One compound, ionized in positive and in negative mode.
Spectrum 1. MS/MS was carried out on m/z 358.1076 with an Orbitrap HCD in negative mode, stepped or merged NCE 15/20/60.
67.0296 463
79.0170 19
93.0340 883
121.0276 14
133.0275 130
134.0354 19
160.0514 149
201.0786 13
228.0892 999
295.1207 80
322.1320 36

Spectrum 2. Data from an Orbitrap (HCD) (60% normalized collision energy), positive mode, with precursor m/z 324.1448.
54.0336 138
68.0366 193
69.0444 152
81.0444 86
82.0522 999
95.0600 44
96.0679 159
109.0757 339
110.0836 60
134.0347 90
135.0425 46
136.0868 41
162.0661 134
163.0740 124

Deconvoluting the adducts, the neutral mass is 323.1382 from 358.1076 as [M+Cl]-, 323.1375 from 324.1448 as [M+H]+.
Deduce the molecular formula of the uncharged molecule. C17H17N5O2. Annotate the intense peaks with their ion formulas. from the [M+Cl]- precursor, 295.1207 C16H15N4O2-, 228.0892 C11H10N5O-, 160.0514 C8H6N3O-, 93.0340 C6H5O-, 67.0296 C3H3N2-. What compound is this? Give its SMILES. N#Cc1nc(COc2ccccc2)oc1NCCCn1ccnc1. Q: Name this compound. 5-{[3-(1H-imidazol-1-yl)propyl]amino}-2-(phenoxymethyl)-1,3-oxazole-4-carbonitrile.
